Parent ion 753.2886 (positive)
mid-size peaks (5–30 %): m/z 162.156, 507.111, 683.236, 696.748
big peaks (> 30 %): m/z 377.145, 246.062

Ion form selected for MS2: [2M+H]+
Monoisotopic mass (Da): 376.1399
Candidate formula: C20H19F3N2O2
MS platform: Bruker timsTOF Pro 2
CE: 60 eV
Collision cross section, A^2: 251.6
